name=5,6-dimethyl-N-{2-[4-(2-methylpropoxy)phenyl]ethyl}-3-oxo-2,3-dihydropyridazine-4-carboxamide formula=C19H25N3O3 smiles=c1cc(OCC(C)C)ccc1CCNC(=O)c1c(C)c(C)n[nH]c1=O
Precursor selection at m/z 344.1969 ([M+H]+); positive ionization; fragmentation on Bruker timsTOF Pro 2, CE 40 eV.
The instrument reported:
77.0381	4	C6H5+
93.0697	5	C7H9+
103.0549	5	C8H7+
121.0653	53	C8H9O+
128.0503	7	C9H6N+
151.0509	7	C7H7N2O2+
156.0450	100	C10H6NO+
185.0715	14
CCS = 186.9
